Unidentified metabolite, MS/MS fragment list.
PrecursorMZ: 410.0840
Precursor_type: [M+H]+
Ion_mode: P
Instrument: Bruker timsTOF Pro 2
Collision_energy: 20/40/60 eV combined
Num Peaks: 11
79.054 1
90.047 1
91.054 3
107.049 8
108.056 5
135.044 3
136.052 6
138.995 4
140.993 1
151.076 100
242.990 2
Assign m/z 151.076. C9H11O2+. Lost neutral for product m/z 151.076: C10H10ClNO3S. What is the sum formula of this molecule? C19H20ClNO5S. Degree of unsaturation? 10. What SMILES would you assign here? COc1ccc(CNC(=O)C2(S(=O)(=O)c3ccc(Cl)cc3)CC2)cc1OC.
